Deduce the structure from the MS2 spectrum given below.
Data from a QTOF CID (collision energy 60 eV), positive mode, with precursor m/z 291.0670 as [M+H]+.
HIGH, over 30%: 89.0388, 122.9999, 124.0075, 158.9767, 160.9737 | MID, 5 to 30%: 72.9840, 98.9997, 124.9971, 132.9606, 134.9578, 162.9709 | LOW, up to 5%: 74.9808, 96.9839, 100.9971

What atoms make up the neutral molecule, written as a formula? C12H16Cl2N2O2. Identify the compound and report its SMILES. C(CN(CC(N)=O)Cc1ccc(Cl)c(Cl)c1)OC. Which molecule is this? 2-{[(3,4-dichlorophenyl)methyl](2-methoxyethyl)amino}acetamide.
